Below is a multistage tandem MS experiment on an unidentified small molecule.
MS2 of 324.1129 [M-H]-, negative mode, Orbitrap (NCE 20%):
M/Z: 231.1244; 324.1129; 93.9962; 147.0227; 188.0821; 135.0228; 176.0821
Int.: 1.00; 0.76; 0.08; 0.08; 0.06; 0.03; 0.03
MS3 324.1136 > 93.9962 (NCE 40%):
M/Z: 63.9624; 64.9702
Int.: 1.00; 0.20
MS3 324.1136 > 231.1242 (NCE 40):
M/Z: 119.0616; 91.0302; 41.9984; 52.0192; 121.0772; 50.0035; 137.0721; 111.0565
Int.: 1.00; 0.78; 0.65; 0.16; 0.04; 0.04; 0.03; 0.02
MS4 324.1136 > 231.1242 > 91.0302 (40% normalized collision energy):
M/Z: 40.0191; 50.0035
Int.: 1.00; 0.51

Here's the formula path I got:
C13H18N5O3S- -(C12H14N4O)-> CH4NO2S-
C13H18N5O3S- -(CH3NO2S)-> C12H15N4O- -(C7H12N2O)-> C5H3N2-
- What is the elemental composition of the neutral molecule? C13H19N5O3S
- Write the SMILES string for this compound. CNS(=O)(=O)N1CCN(C(=O)c2ccnc(C3CC3)n2)CC1
